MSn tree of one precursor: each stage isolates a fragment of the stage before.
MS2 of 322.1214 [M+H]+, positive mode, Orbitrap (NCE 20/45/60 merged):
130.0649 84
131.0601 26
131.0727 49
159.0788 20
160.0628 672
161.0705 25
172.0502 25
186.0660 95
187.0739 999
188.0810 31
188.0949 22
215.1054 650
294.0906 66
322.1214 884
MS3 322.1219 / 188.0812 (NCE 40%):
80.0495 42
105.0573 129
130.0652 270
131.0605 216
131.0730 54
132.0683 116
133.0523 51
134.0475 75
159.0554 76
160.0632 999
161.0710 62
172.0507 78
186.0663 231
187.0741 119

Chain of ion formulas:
C15H20N3O3S+, minus C5H10O2S gives C10H10N3O+
Formula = C15H19N3O3S
Smiles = CCCS(=O)(=O)Nc1cccc(-c2ccc(OCC)nn2)c1
